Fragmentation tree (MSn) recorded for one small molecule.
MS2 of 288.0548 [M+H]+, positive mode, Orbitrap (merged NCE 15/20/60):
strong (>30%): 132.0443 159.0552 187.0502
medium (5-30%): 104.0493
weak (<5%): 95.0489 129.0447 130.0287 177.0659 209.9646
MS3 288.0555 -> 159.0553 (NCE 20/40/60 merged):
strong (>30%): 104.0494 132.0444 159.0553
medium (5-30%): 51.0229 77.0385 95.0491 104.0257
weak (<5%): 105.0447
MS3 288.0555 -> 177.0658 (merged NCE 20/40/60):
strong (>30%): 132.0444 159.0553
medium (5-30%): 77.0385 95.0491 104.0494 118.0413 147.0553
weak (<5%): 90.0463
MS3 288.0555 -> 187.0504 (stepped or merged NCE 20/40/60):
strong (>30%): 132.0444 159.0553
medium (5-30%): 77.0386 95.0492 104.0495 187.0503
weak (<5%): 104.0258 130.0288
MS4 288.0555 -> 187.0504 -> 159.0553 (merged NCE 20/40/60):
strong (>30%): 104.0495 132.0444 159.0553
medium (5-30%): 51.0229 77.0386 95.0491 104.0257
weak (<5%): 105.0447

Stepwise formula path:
C12H10N5O2S+ -(C3H3N3OS)-> C9H7N2O+
C12H10N5O2S+ -(C2H3N3S)-> C10H7N2O2+ -(CO)-> C9H7N2O+
- What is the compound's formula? C12H9N5O2S
- Proposed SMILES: O=C(Cn1ncc2ccccc2c1=O)Nc1nncs1
